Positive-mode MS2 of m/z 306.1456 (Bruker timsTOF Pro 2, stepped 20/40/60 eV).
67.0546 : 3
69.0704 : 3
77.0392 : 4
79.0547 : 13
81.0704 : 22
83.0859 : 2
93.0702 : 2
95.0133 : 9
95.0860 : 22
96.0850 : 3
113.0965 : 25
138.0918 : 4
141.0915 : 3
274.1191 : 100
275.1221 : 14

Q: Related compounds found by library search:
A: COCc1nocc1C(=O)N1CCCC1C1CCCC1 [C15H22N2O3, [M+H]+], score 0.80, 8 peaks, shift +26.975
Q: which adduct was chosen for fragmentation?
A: [M+H]+
Q: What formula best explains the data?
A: C15H19N3O4
Q: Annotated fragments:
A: 274.1191 C14H16N3O3+; 113.0965 C7H13O+; 81.0704 C6H9+
Q: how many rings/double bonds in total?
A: 8
Q: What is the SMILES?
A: C=CC(C)(CCOC)C(=O)NCc1noc(-c2ccco2)n1
